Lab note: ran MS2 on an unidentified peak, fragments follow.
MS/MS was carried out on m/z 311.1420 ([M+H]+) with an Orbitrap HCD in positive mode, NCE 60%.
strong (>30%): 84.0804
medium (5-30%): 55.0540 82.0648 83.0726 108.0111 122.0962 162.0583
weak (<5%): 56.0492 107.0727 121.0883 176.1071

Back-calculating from [M+H]+, 311.1420 - 1.0073 yields a neutral mass of 310.1347 Da.
Got 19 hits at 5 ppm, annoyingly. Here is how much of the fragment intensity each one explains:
C15H22N2O3S -1.3 ppm, 100%
C9H23N6O2PS +2.1 ppm, 100%
C13H16F2N6O -2.1 ppm, 100%
Although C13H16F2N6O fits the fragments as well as C15H22N2O3S does, the formula is C15H22N2O3S (-1.3 ppm, RDBE 6).
So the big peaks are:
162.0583 C6H12NO2S+, loss of C9H11NO
122.0962 C8H12N+, loss of C7H11NO3S
108.0111 C2H6NO2S+, loss of C13H17NO
84.0804 C5H10N+, loss of C10H13NO3S; tetrahydropyridinium (piperidine type)
82.0648 C5H8N+, loss of C10H15NO3S
Pieces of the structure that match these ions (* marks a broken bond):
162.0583 *C1CCN(S(C)(=O)=O)CC1
122.0962 *Nc1cc(C)cc(C)c1
84.0804 *C1CCN(*)CC1
82.0648 *C1CCN(*)CC1
Answer: C15H22N2O3S, Cc1cc(C)cc(NC(=O)C2CCN(S(C)(=O)=O)CC2)c1
